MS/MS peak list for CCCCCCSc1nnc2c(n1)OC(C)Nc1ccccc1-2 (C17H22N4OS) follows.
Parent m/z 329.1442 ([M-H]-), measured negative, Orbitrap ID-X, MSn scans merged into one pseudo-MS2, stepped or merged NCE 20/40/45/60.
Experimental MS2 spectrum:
329.1430 100.0 | 57.9755 42.1 | 285.1181 36.2 | 116.0506 29.6 | 227.0395 26.1 | 201.0239 22.9 | 245.0500 14.8 | 142.0410 13.6 | 172.0099 6.7 | 154.0535 6.7 | 186.0672 5.0 | 197.0467 3.8 | 311.1330 3.8 | 41.9982 3.5 | 41.0143 3.0 | 117.0744 3.0 | 198.0257 2.9 | 195.0677 2.3 | 226.0319 2.3
